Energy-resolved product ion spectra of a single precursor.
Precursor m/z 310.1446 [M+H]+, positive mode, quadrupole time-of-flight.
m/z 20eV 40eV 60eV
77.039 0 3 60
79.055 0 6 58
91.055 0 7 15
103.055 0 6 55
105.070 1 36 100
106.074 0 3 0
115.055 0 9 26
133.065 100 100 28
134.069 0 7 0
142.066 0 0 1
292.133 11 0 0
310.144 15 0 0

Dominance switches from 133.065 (C9H9O+) to 105.070 (C8H9+) across the collision energy range.
What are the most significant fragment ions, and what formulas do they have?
292.133 C19H18NO2+; 133.065 C9H9O+; 115.055 C9H7+; 105.070 C8H9+; 103.055 C8H7+; 91.055 C7H7+; 79.055 C6H7+; 77.039 C6H5+
What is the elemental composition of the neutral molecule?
C19H19NO3
Structure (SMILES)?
CCc1ccccc1C(=O)N1CCc2cccc(C(=O)O)c2C1
